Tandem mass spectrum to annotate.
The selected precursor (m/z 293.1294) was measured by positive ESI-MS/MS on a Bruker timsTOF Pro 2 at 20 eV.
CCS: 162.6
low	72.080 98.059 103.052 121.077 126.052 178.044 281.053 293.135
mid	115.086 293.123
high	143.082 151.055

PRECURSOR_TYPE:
[M+H-CH3OH]+
Molecular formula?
C16H21FN2O4
Functional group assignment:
ester, methoxy, urea, benzene ring, aryl fluoride
Structure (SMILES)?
COC(=O)C(C)(C)CNC(=O)NC1CCOc2ccc(F)cc21
